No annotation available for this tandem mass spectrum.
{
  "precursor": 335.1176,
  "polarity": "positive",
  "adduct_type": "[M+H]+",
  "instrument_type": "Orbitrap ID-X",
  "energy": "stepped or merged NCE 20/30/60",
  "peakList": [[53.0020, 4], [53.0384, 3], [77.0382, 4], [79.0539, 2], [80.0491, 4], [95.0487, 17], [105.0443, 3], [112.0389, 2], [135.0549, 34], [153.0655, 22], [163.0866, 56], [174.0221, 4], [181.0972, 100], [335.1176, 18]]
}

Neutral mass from [M+H]+: 335.1176 - 1.0073 = 334.1103 Da.
Formula: C15H18N4O3S, +1.1 ppm, RDBE 9 (one of 40 candidates at 5 ppm).
Interpretation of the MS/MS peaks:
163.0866 C9H11N2O+, loss of C6H8N2O2S
135.0549 C7H7N2O+, loss of C8H12N2O2S
105.0443 C6H5N2+, loss of C9H14N2O3S
80.0491 C5H6N+, loss of C10H13N3O3S
For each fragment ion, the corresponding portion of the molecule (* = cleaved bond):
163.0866 *C(=O)c1cc(C2CC2)n(CC)n1
135.0549 *C(=O)c1cc(C2CC2)n(*)n1
105.0443 *c1cc(C2CC2)n(*)n1
80.0491 *c1ccnc(*)c1
Pretty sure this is 5-cyclopropyl-1-ethyl-N-(2-methanesulfonylpyridin-4-yl)-1H-pyrazole-3-carboxamide, C15H18N4O3S, SMILES CCn1nc(C(=O)Nc2ccnc(S(C)(=O)=O)c2)cc1C1CC1.
